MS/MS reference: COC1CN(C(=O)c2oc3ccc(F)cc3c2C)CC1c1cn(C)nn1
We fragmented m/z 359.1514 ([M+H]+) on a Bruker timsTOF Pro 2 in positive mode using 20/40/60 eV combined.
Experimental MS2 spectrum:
strong (>30%): 177.0353 [C10H6FO2+] 209.1040 359.1522 [C18H20FN4O3+]
medium (5-30%): 94.0656 101.0390 [C8H5+] 110.0683 121.0453 [C8H6F+] 138.0918 149.0403 [C9H6FO+]
weak (<5%): 75.0230 108.0812 122.0527 [C8H7F+] 124.0760 126.0918 133.0451 [C9H6F+] 299.1199
Collision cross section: 183.7
